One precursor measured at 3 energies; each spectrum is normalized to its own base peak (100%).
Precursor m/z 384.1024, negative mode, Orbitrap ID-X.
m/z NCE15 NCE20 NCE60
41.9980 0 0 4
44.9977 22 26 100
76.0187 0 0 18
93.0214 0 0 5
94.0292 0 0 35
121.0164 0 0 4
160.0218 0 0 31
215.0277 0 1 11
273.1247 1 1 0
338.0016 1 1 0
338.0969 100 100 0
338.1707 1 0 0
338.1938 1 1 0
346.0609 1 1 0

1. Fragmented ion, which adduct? [M+HCOO]-
2. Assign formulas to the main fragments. 338.0969 C18H16N3O2S-, 215.0277 C11H7N2OS-, 94.0292 C5H4NO-, 76.0187 C5H2N-
3. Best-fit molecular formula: C18H17N3O2S
4. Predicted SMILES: CCOc1ccc(C(=O)NCc2cncc(-c3cccs3)c2)cn1
